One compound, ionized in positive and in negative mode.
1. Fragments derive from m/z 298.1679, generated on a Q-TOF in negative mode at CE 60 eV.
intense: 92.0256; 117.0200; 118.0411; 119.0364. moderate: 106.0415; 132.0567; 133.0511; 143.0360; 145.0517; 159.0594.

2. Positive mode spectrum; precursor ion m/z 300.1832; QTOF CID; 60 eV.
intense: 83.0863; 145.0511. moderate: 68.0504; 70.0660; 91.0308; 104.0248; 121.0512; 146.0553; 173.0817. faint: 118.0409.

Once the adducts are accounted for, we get 299.1752 from 298.1679 as [M-H]-, 299.1759 from 300.1832 as [M+H]+.
Anyone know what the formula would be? C16H21N5O. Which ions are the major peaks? from the [M+H]+ precursor, 145.0511 C7H5N4+; 121.0512 C5H5N4+; 104.0248 C5H2N3+; 83.0863 C6H11+; 70.0660 C4H8N+. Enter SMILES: N#Cc1cnc(NC2CCN(C(=O)C3CCCCC3)C2)cn1. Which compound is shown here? 5-[(1-cyclohexanecarbonylpyrrolidin-3-yl)amino]pyrazine-2-carbonitrile.
